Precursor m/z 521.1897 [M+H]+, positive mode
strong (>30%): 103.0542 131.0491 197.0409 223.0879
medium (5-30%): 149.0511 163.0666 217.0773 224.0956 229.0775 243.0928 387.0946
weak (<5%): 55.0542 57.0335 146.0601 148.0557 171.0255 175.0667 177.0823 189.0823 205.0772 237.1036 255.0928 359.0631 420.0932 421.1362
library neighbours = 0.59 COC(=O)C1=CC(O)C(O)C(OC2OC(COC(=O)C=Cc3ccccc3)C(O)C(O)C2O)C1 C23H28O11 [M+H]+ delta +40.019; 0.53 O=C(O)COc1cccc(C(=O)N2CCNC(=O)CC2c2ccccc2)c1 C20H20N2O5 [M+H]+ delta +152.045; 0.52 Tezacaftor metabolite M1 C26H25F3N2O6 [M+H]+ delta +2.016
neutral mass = 520.1821
candidate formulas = C26H27F3N2O6 (+0.6 ppm), C23H28F4N2O7 (-1.6 ppm), C37H25FO2 (-2.8 ppm), C20H29F5N2O8 (-3.8 ppm); 222 CHNOPSFCl formulas within 5 ppm
formula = C26H27F3N2O6
fragments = 229.0775 C13H10FN2O+, 223.0879 C11H12FN2O2+, 197.0409 C10H7F2O2+, 131.0491 C9H7O+, 103.0542 C8H7+
class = Indoles and derivatives / N-alkylindoles
smiles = CC(C)(CO)c1cc2cc(NC(=O)C3(c4ccc5c(c4)OC(F)(F)O5)CC3)c(F)cc2n1CC(O)CO
name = Tezacaftor
instrument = Orbitrap ID-X
collision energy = NCE 60%
